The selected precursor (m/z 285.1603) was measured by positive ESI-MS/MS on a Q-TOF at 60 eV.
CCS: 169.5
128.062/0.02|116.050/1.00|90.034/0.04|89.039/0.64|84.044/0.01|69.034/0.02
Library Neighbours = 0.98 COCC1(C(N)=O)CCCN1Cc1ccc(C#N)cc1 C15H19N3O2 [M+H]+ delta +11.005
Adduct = [M+H-2H2O]+
Neutral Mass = 320.1736
Candidate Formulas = C17H24N2O4 (+1.7 ppm), C16H29ClO4 (-4.0 ppm), C15H29FN2S2 (-4.6 ppm), C18H25FN2S (+5.9 ppm), C8H23F3N8S (+7.2 ppm); 26 CHNOPSFCl formulas within 10 ppm
Formula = C17H24N2O4
Precursor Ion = C17H21N2O2+
Smiles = O=C(COCC1CCCO1)NC1CCCOC1c1ccncc1
Name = 2-[(oxolan-2-yl)methoxy]-N-[(2R,3S)-2-(pyridin-4-yl)oxan-3-yl]acetamide
